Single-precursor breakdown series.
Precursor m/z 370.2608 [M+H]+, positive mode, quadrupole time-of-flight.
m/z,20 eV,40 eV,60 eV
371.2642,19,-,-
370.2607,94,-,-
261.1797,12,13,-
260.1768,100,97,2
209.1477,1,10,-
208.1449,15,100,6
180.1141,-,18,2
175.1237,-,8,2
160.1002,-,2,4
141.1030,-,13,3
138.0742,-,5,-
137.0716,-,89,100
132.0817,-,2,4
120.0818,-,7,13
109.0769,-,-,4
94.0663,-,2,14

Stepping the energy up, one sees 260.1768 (C15H22N3O+) lose its lead to 137.0716 (C7H9N2O+).
{"fragments": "260.1768 C15H22N3O+; 208.1449 C11H18N3O+; 180.1141 C9H14N3O+; 141.1030 C7H13N2O+; 137.0716 C7H9N2O+; 120.0818 C8H10N+; 94.0663 C6H8N+", "formula": "C21H31N5O", "smiles": "CC(CCN1CCN(c2ccccc2)CC1)NC(=O)N1CCC(C#N)CC1"}
